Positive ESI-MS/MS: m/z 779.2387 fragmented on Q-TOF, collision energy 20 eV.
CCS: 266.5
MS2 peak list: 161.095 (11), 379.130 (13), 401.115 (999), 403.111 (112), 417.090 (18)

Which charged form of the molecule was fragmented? [2M+Na]+. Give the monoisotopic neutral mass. 378.1249. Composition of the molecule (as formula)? C18H22N2O5S. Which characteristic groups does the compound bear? amide; methoxy; sulfonamide; benzene ring; furan. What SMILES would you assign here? COc1ccc(C(NC(=O)c2ccc(CNS(C)(=O)=O)o2)C2CC2)cc1.
